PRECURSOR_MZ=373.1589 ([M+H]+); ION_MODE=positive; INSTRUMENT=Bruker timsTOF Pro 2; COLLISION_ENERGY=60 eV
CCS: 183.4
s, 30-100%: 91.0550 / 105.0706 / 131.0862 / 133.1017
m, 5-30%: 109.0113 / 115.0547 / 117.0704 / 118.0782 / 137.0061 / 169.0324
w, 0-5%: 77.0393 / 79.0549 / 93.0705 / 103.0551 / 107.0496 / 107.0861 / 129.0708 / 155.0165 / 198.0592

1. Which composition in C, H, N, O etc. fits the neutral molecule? C20H24N2O3S
2. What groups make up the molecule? urea, benzene ring
3. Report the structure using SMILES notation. Cc1cccc(C(C)NC(=O)N2CCS(=O)(=O)c3ccccc3C2)c1C
